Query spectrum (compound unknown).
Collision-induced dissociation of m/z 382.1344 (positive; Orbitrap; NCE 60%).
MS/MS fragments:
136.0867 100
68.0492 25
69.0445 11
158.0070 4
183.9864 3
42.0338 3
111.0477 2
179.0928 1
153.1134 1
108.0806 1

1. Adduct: [M+H]+
2. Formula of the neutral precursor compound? C16H20FN5O3S
3. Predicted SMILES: Cc1nc2n(n1)CCCC2NC(=O)Nc1ccc(F)cc1S(=O)(=O)CC
